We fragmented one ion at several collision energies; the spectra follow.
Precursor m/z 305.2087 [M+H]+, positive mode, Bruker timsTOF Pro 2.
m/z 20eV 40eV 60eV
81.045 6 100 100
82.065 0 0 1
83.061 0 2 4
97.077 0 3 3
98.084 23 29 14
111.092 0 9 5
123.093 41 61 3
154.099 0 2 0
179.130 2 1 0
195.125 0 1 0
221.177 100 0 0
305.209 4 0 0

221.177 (C12H21N4+) is most intense at low collision energy but is overtaken by 81.045 (C4H5N2+) at high collision energy.
Fragments: 221.177 C12H21N4+; 123.093 C7H11N2+; 98.084 C5H10N2+; 81.045 C4H5N2+
Formula: C15H24N6O
Smiles: Cc1noc(C2CN(Cc3ccnn3C(C)C)CCN2C)n1
